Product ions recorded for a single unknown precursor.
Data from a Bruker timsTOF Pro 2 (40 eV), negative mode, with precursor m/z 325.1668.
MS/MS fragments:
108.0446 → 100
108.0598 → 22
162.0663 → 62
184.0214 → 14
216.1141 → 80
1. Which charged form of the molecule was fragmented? [M-H]-
2. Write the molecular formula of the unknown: C18H22N4O2
3. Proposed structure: Cc1ccc(OC2CCN(C(=O)c3c[nH]nc3C3CC3)CC2)nc1
